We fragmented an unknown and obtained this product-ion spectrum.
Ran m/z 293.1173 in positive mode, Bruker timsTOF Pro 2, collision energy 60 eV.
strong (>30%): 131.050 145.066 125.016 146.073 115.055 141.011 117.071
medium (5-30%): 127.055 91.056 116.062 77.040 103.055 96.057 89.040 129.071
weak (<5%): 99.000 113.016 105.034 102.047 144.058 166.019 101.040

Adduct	[M+H]+
Formula	C14H17ClN4O
Smiles	Cn1ncc(CNC2CCCOc3c(Cl)cccc32)n1
